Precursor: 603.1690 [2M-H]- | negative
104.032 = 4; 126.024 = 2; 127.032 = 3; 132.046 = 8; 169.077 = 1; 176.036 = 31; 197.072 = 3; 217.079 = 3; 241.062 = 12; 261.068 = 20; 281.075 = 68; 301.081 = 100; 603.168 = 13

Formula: C13H13F3N2O3
Smiles: FC(F)(F)C1CC1NC(=O)NCc1cccc(C(=O)O)c1
Instrument: Bruker timsTOF Pro 2
Collision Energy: stepped 20/40/60 eV
Ccs: 234.3
